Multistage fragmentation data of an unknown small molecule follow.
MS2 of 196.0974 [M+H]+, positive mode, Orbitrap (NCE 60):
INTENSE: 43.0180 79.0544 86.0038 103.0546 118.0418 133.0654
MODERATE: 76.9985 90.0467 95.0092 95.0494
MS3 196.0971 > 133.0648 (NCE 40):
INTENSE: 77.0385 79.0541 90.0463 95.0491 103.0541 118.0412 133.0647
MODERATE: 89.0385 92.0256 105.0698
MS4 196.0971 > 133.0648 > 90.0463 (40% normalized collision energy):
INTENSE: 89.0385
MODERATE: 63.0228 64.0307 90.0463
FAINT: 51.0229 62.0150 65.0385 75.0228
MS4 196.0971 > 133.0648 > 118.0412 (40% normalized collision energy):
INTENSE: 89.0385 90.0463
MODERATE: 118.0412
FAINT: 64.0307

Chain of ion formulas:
C10H14NO3+ -(CH5NO2)-> C9H9O+ -(C2H3O)-> C7H6+
C10H14NO3+ -(CH5NO2)-> C9H9O+ -(CH3)-> C8H6O+
Molecular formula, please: C10H13NO3. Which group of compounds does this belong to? Organic acids and derivatives / Carboxylic acids and derivatives. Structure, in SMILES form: COc1ccc(C(C)(N)C(=O)O)cc1.
